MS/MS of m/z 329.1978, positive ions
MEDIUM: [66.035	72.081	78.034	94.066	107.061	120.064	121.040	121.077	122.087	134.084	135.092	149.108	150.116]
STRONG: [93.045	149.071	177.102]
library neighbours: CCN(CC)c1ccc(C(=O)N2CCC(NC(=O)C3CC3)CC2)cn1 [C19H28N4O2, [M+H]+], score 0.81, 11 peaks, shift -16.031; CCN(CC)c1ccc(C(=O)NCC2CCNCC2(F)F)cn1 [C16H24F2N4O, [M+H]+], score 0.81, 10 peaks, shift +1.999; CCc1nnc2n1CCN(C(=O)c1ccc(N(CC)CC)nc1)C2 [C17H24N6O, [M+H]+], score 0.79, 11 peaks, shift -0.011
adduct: [M+H]+
candidate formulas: C18H24N4O2 (+1.8 ppm), C17H29ClN2O2 (-3.8 ppm), C13H30FN2O4P (-6.7 ppm), C15H25F5N2 (-10.0 ppm); 29 CHNOPSFCl formulas within 10 ppm
formula: C18H24N4O2
fragments: 177.102 C10H13N2O+, 149.071 C8H9N2O+, 93.045 C5H5N2+
smiles: C1CCN(C(=O)c2ccc(N(CC)CC)nc2)C1c1cc(C)no1
instrument: Bruker timsTOF Pro 2
collision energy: 60 eV
ccs: 179.4
